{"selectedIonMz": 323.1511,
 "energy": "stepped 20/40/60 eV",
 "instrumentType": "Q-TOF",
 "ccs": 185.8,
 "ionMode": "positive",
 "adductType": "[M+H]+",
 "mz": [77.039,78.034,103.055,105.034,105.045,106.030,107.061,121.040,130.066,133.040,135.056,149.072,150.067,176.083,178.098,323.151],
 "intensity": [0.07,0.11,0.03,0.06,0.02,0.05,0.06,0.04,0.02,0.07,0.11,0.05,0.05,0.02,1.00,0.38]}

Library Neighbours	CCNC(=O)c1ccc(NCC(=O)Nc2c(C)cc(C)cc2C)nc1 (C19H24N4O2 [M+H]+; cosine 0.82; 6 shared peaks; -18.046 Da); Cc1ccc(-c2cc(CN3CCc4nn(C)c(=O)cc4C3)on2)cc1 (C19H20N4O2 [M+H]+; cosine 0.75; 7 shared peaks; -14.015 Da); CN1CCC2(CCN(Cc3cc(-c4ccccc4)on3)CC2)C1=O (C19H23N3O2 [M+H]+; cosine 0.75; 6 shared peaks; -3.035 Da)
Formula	C18H18N4O2
Fragments	178.098 C9H12N3O+; 135.056 C7H7N2O+; 133.040 C7H5N2O+; 78.034 C5H4N+; 77.039 C6H5+
Diagnostic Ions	77.039 = phenyl
Smiles	CCNC(=O)c1ccc(NCc2cc(-c3ccccc3)on2)nc1
